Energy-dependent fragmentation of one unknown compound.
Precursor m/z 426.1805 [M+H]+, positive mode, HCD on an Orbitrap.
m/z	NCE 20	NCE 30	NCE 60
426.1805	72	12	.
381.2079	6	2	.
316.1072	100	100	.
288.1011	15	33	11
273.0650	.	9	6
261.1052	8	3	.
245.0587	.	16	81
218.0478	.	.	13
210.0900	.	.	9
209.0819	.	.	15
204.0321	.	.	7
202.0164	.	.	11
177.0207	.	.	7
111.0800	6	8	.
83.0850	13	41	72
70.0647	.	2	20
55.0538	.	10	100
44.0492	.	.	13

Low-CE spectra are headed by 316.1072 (C14H15ClN7+); high-CE spectra are headed by 55.0538 (C4H7+).
{"formula": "C21H24ClN7O", "smiles": "O=C(CC1CCCC1)N1CCN(c2ncnc3c2nnn3-c2ccc(Cl)cc2)CC1"}
